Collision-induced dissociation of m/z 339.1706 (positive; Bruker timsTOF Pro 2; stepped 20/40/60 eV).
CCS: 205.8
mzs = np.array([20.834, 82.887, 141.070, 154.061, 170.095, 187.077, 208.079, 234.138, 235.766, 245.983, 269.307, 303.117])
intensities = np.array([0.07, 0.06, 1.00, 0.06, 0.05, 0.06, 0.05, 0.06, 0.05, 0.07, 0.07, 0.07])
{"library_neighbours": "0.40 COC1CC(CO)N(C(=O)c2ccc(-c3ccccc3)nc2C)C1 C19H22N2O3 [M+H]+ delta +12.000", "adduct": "[M+H]+", "formula": "C20H22N2O3", "fragments": "208.079 C14H10NO+, 141.070 C11H9+", "rdbe": "11", "smiles": "O=C1CC(C(=O)N2CC(OCc3cccc4ccccc34)C2)CCN1"}
